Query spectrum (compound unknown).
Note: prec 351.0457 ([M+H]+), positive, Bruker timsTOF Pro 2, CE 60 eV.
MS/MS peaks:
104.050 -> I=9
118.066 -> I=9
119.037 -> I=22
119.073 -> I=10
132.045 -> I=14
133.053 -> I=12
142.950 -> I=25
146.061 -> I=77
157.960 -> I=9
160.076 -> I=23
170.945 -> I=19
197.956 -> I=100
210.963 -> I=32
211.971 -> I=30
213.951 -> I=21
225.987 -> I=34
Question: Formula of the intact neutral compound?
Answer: C14H15BrN4O2
Question: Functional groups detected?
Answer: amide, benzene ring, aryl bromide
Question: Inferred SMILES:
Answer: CC1CN(C(=O)CCn2ccnn2)c2cc(Br)ccc2O1
Question: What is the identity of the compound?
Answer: 1-(6-bromo-2-methyl-3,4-dihydro-2H-1,4-benzoxazin-4-yl)-3-(1H-1,2,3-triazol-1-yl)propan-1-one
